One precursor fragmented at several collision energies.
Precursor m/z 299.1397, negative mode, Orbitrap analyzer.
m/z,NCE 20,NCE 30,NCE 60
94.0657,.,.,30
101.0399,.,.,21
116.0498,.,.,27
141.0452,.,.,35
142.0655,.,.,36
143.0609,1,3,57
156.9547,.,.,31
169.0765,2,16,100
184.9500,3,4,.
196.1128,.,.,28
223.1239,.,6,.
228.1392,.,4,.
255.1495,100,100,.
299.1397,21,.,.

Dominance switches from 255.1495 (C16H19N2O-) to 169.0765 (C11H9N2-) across the collision energy range.
adduct: [M-H]-
fragments: 255.1495 C16H19N2O-; 196.1128 C14H14N-; 169.0765 C11H9N2-; 143.0609 C9H7N2-; 141.0452 C9H5N2-
formula: C17H20N2O3
smiles: c1(-c2ccccc2)cnn(C2(C(=O)O)CCC(OC)CC2)c1
